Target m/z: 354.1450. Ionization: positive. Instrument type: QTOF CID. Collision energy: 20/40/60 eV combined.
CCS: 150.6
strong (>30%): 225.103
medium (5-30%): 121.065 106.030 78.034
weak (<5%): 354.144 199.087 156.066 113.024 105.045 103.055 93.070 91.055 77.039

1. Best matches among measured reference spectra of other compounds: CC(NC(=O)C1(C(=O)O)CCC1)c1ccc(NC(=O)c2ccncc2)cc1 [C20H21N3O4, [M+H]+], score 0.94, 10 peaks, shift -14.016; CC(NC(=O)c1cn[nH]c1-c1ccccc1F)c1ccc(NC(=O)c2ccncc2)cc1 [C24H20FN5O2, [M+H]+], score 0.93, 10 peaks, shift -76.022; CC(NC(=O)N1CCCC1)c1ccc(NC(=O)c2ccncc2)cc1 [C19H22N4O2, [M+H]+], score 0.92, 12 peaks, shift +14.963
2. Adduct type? [M+H]+
3. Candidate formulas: C11H21ClFN7O3 (-0.3 ppm), C19H19N3O4 (+0.5 ppm), C12H24F4NO4P (-0.5 ppm), C16H23ClF3NO2 (+2.2 ppm), C11H23N5O6S (+2.3 ppm); 68 CHNOPSFCl formulas within 10 ppm
4. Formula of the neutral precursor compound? C19H19N3O4
5. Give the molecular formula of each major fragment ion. 225.103 C14H13N2O+; 106.030 C6H4NO+; 78.034 C5H4N+
6. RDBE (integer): 12
7. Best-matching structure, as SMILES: CC(NC(=O)C1(C(=O)O)CC1)c1ccc(NC(=O)c2ccncc2)cc1
